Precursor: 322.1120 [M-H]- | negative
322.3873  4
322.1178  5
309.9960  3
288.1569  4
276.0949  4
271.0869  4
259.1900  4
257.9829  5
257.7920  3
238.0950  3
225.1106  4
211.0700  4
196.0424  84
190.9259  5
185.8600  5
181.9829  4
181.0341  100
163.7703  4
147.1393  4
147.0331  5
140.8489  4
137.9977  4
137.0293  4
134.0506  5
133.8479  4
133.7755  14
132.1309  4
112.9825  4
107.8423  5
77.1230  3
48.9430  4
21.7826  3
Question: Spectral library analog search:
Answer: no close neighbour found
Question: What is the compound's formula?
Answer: C16H21NO4S
Question: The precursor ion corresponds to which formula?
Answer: C16H20NO4S-
Question: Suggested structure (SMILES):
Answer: O=C(O)CC1CCCCN1S(=O)(=O)c1ccc2c(c1)CCC2
Question: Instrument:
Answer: Bruker timsTOF Pro 2
Question: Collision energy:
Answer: 60 eV
Question: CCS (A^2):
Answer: 180.7
